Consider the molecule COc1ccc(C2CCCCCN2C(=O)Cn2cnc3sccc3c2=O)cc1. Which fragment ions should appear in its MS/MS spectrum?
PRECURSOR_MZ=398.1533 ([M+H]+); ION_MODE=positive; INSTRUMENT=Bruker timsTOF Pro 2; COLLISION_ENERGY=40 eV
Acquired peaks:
faint, <5%:
121.066, 195.004
moderate, 5-30%:
135.002, 167.009
intense, >30%:
165.012, 193.007
